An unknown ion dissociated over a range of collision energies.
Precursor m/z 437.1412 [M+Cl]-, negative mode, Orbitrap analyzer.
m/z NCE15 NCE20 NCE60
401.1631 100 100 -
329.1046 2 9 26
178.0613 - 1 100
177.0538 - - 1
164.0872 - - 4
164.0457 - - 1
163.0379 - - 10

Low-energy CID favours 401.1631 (C20H22FN4O4-), whereas high-energy CID favours 178.0613 (C8H8N3O2-).
Fragments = 401.1631 C20H22FN4O4-, 329.1046 C19H13N4O2-, 178.0613 C8H8N3O2-
Formula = C20H23FN4O4
Smiles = C(CCn1c(C(=O)Nc2ccc(C)c(F)c2)cc2c(=O)n(C)c(=O)n(C)c21)OC
